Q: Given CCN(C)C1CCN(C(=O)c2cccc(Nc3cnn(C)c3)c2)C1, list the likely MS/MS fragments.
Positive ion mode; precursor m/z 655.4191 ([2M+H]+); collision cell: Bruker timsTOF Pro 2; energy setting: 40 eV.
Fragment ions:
strong (>30%): 328.2142
medium (5-30%): 200.0831 269.1401
weak (<5%): 300.1841
CCS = 248.3
